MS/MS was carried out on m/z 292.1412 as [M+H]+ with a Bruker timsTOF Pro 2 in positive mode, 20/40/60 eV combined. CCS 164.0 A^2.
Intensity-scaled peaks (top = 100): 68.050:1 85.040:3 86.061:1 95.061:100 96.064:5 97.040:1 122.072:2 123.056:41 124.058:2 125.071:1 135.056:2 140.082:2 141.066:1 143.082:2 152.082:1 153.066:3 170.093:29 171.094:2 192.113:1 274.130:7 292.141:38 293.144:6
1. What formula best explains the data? C13H17N5O3
2. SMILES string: Cn1ccc(CC(=O)NC2COCC2Oc2cn[nH]c2)n1
